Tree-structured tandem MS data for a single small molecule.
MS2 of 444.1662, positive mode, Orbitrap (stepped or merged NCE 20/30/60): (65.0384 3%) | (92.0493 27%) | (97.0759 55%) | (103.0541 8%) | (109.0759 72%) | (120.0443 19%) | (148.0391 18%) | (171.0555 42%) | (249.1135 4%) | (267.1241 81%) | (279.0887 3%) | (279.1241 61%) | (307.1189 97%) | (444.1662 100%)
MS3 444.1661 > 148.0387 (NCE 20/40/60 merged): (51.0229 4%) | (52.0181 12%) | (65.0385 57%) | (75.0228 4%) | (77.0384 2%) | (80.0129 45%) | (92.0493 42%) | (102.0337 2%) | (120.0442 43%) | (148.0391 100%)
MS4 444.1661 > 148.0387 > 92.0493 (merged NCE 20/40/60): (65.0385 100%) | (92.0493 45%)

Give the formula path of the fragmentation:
C24H22N5O4+ -(C16H16N4O2)-> C8H6NO2+ -(C2O2)-> C6H6N+
adduct: [M+H]+
formula: C24H21N5O4
smiles: Cc1cc(C)n(-c2nc(-c3ccccc3)cc(=O)n2CC(=O)Nc2ccc3c(c2)OCO3)n1
